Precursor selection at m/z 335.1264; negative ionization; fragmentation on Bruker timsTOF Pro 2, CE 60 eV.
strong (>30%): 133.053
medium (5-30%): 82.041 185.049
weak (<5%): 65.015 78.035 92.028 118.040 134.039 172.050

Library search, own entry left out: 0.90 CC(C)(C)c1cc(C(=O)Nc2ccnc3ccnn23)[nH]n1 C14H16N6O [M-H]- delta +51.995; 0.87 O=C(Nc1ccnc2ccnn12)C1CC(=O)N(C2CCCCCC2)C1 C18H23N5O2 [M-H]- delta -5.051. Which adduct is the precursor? [M-H]-. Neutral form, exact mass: 336.1335. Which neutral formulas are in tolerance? C17H16N6O2 (+0.6 ppm), C15H29O2PS2 (-2.9 ppm), C14H22F2N2O3S (+5.2 ppm), C13H22ClFN4O3 (-8.2 ppm); 63 CHNOPSFCl formulas within 10 ppm. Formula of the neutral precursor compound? C17H16N6O2. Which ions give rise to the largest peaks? 185.049 C9H5N4O-, 133.053 C6H5N4-, 78.035 C5H4N-. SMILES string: O=C(Nc1ccnc2ccnn12)C1CC(=O)N(Cc2ccccn2)C1.
